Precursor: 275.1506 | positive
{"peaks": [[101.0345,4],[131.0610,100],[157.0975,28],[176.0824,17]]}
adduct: [M+H]+
neutral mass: 274.1430
formula: C14H18N4O2
fragments: 176.0824 C9H10N3O+, 157.0975 C7H13N2O2+, 131.0610 C8H7N2+
smiles: CC(C)CNC(=O)NC(=O)CNc1ccccc1C#N
instrument: Bruker timsTOF Pro 2
collision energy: 20 eV
ccs: 162.1
